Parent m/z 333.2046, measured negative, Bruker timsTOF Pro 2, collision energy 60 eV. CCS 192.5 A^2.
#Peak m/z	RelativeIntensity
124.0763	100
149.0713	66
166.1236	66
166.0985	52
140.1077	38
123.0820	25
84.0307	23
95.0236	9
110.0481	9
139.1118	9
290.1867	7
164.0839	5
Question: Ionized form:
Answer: [M-H]-
Question: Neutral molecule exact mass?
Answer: 334.2117
Question: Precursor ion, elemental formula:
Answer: C16H25N6O2-
Question: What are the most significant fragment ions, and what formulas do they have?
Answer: 166.1236 C10H16NO-; 149.0713 C8H9N2O-; 140.1077 C8H14NO-; 124.0763 C7H10NO-; 123.0820 C8H11O-
Question: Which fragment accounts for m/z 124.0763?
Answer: C7H10NO-
Question: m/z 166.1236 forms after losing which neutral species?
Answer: C6H9N5O
Question: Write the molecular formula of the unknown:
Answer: C16H26N6O2
Question: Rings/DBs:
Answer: 7
Question: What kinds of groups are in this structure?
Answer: amide
Question: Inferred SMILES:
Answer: O=C(CC1CCCCC1)NC1CCC(C(=O)Nc2nnn[nH]2)CC1
